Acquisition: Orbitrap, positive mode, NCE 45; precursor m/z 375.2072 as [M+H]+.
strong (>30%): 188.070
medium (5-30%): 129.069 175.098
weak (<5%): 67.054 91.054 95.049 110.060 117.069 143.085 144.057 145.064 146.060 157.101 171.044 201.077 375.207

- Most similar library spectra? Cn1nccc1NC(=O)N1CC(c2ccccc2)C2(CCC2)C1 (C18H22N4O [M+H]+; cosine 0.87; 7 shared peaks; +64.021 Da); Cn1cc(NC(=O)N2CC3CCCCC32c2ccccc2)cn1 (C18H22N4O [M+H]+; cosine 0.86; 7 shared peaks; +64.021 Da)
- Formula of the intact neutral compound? C24H26N2O2
- For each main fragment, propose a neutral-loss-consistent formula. 188.070 C11H10NO2+, 129.069 C10H9+, 91.054 C7H7+
- Translate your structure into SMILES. O=C1CCCc2cc(C(=O)N3CC(c4ccccc4)C4CCCC43)ccc2N1
